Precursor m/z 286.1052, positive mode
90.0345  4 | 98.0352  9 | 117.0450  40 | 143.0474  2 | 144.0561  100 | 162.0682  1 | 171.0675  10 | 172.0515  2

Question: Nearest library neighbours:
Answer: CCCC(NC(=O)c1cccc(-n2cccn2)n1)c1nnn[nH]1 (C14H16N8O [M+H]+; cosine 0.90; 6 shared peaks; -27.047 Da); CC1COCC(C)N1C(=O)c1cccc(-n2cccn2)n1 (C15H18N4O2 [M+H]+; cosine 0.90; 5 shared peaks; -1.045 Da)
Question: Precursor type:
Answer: [M+H]+
Question: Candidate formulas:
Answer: C12H11N7O2 (+1.8 ppm), C11H16ClN5O2 (-4.7 ppm), C16H15NO4 (-7.7 ppm), C20H12FN (+8.9 ppm); 32 CHNOPSFCl formulas within 10 ppm
Question: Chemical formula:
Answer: C12H11N7O2
Question: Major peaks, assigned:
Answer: 171.0675 C9H7N4+, 144.0561 C8H6N3+, 117.0450 C7H5N2+, 98.0352 C3H4N3O+, 90.0345 C6H4N+
Question: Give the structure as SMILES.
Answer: O=C(NCc1n[nH]c(=O)[nH]1)c1cccc(-n2cccn2)n1
Question: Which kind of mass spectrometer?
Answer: Bruker timsTOF Pro 2
Question: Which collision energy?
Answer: 40 eV
Question: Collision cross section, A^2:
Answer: 158.7
